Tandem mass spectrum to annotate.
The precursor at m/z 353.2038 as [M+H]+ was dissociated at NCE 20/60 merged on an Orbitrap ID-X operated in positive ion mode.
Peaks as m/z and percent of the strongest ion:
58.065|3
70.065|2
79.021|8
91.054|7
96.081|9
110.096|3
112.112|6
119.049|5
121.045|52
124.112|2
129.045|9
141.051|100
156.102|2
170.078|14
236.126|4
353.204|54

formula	C19H26F2N2O2
smiles	C1N(CC)C(=O)C(C)OC12CCN(CCc1cc(F)ccc1F)CC2
